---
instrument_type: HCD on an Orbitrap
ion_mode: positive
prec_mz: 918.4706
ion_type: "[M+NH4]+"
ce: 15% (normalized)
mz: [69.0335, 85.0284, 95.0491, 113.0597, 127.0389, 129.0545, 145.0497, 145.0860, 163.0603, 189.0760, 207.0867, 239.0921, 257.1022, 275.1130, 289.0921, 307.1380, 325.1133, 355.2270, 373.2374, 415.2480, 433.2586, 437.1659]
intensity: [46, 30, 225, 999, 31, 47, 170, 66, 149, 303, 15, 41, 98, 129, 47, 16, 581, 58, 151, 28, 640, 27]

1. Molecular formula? C44H68O19
2. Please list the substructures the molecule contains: ester; lactone; alcohol; methoxy; glycoside; steroid-type tetracycle
3. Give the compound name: challenge-055
4. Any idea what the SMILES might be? COC1CC(OC2CCC3(C)C(CCC4C3CCC3(C)C(C5=CC(=O)OC5)C(OC(C)=O)CC43O)C2)OC(C)C1OC1OC(COC2OC(CO)C(O)C(O)C2O)C(O)C(O)C1O
5. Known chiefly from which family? Apocynaceae
